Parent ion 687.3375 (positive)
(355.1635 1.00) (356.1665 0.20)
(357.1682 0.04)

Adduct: [2M+Na]+
Formula: C18H24N2O4
Instrument: Bruker timsTOF Pro 2
Collision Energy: 40 eV
Ccs: 262.0
